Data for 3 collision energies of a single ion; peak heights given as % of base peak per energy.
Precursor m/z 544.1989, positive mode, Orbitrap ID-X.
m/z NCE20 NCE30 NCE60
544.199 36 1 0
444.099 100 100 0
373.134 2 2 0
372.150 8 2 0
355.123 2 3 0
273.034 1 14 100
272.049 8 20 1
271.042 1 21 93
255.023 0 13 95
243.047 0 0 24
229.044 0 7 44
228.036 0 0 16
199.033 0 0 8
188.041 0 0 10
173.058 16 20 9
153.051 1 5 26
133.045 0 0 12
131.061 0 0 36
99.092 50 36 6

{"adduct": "[M+H]+", "fragments": "444.099 C22H17F3N3O2S+; 255.023 C13H7N2O2S+; 173.058 C9H8F3+; 153.051 C9H7F2+; 133.045 C9H6F+; 131.061 C8H7N2+; 99.092 C5H11N2+", "formula": "C27H28F3N5O2S", "class": "Benzenoids > Benzene and substituted derivatives > Trifluoromethylbenzenes", "smiles": "CC(Oc1cc(-n2cnc3ccc(CN4CCN(C)CC4)cc32)sc1C(N)=O)c1ccccc1C(F)(F)F"}
